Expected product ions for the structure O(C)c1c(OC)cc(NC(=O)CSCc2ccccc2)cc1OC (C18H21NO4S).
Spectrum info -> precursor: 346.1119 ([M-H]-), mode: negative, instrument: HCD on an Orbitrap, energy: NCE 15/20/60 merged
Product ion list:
41.003 = 19.4 (C2HO-)
152.034 = 100.0
167.058 = 50.8 (C8H9NO3-)
182.082 = 97.4 (C9H12NO3-)
224.092 = 38.0 (C11H14NO4-)
312.124 = 4.1
346.111 = 28.1 (C18H20NO4S-)
